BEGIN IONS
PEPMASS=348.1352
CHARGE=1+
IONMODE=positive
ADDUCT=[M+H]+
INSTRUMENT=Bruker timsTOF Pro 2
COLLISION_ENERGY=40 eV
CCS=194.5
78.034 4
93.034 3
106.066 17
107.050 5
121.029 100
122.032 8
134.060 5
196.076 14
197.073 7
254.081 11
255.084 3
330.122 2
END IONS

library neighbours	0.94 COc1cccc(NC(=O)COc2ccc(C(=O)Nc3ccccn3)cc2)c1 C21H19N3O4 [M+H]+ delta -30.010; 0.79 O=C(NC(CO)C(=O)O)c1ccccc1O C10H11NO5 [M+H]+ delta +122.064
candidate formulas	C19H22ClNO3 (-2.6 ppm), C20H17N3O3 (+2.7 ppm), C13H24ClF2NO5 (-9.2 ppm); 77 CHNOPSFCl formulas within 10 ppm
formula	C20H17N3O3
groups	amide, benzene ring, pyridine
smiles	O=C(COc1ccc(C(=O)Nc2ccccn2)cc1)Nc1ccccc1
